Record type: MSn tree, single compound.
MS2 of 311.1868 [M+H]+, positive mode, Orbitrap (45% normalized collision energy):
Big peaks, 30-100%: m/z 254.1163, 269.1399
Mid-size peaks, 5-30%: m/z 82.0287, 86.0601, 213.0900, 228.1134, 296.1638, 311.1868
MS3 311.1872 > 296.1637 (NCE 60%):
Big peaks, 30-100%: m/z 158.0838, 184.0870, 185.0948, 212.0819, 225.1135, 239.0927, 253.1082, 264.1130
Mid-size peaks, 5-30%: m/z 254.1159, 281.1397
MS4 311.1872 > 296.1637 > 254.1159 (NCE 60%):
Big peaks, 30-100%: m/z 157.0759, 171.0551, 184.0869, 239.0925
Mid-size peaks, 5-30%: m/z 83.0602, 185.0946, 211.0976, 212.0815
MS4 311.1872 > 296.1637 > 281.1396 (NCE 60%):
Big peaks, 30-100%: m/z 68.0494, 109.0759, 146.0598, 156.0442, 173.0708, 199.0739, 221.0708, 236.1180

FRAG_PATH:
C18H23N4O+ -(CH3)-> C17H20N4O+ -(C3H6)-> C14H14N4O+
C18H23N4O+ -(CH3)-> C17H20N4O+ -(CH3)-> C16H17N4O+
{"formula": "C18H22N4O", "smiles": "N(c1cc(C)nc2c(-c3ccccc3OC)c(C)nn12)C(C)C"}
